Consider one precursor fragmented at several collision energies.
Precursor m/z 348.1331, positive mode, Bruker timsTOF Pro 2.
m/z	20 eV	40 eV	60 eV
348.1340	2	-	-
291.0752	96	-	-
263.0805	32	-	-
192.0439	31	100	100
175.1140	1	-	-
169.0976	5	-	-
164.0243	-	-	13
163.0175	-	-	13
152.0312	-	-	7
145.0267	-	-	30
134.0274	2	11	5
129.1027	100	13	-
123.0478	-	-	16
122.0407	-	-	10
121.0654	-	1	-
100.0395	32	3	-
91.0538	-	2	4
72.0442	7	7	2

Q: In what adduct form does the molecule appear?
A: [M+H]+
Q: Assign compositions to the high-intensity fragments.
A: 291.0752 C12H11F4N2O2+; 263.0805 C11H11F4N2O+; 129.1027 C6H13N2O+; 123.0478 C7H6FN+; 100.0395 C4H6NO2+
Q: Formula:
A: C15H17F4N3O2
Q: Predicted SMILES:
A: c1(NCC(=O)N(C)CC(=O)NC2CC2)ccc(F)c(C(F)(F)F)c1
